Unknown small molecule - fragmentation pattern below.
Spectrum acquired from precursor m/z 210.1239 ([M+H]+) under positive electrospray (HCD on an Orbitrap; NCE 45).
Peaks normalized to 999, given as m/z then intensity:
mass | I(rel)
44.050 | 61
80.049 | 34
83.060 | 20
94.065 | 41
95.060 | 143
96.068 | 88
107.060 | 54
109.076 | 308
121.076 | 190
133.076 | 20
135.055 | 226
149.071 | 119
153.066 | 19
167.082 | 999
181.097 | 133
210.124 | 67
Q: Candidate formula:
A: C10H15N3O2
Q: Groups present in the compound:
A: ester, methoxy, secondary amine, pyrrolidine, imidazole
Q: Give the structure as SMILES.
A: COC(=O)C1CNCC1c1cncn1C
